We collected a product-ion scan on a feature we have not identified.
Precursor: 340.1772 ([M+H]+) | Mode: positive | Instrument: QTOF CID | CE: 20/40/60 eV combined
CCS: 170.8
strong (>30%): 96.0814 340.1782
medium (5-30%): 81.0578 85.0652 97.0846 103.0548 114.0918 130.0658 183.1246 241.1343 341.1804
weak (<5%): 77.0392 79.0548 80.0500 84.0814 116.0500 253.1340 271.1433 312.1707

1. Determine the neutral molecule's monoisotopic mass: 339.1695
2. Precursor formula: C18H22N5O2+
3. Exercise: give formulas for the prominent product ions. 183.1246 C8H15N4O+; 130.0658 C9H8N+; 114.0918 C6H12NO+; 103.0548 C8H7+; 96.0814 C6H10N+
4. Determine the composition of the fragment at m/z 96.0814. C6H10N+
5. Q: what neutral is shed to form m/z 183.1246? C10H7NO
6. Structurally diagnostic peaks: 84.0814 = tetrahydropyridinium (piperidine type); 77.0392 = phenyl
7. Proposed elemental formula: C18H21N5O2
8. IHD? 11
9. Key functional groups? amide; alcohol; nitrile; benzene ring; piperidine
10. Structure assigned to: 4-(3-{3-hydroxy-3-[(1H-1,2,3-triazol-1-yl)methyl]piperidin-1-yl}-3-oxopropyl)benzonitrile
11. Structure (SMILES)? C(CC(=O)N1CCCC(O)(Cn2ccnn2)C1)c1ccc(C#N)cc1
